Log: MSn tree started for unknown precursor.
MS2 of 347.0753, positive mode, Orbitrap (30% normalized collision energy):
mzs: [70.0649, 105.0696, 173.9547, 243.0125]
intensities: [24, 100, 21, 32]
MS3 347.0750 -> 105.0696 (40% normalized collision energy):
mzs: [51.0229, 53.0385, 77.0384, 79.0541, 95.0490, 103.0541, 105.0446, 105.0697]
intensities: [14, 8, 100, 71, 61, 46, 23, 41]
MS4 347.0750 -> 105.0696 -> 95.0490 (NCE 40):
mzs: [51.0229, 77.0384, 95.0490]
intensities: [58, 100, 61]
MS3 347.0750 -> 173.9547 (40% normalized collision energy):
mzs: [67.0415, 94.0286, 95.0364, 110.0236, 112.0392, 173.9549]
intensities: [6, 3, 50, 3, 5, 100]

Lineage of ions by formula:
C17H20BrN2O+ -(C9H11BrN2O)-> C8H9+
C17H20BrN2O+ -(C12H15N)-> C5H5BrNO+
- The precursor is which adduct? [M+H]+
- Formula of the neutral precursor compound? C17H19BrN2O
- What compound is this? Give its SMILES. CC(c1ccccc1)N1CCC(Oc2ccncc2Br)C1
- What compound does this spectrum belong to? 3-bromo-4-{[1-(1-phenylethyl)pyrrolidin-3-yl]oxy}pyridine
